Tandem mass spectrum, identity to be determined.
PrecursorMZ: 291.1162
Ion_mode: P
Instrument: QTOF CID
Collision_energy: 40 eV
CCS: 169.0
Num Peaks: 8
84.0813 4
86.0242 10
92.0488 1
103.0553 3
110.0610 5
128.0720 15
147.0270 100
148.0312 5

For [M+H]+ the neutral molecule weighs 291.1162 - 1.0073 = 290.1089.
Of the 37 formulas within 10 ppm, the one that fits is C15H18N2O2S (+0.1 ppm, RDBE 8).
Subformula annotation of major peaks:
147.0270 C9H7S+, loss of C6H12N2O2
128.0720 C6H10NO2+, loss of C9H9NS
110.0610 C6H8NO+, loss of C9H11NOS
86.0242 C3H4NO2+, loss of C12H15NS
84.0813 C5H10N+, loss of C10H9NO2S
Assigned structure CC1CC(O)CN1C(=O)NCc1cc2ccccc2s1; molecular formula C15H18N2O2S.
